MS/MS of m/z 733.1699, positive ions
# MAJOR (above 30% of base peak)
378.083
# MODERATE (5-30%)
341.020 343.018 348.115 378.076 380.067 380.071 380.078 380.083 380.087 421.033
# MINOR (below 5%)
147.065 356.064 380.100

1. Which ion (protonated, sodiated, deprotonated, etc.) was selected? [2M+Na]+
2. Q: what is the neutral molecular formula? C15H22BrN3O2
3. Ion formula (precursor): C30H44Br2N6NaO4+
4. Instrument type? Bruker timsTOF Pro 2
5. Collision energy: 40 eV
6. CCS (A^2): 248.8
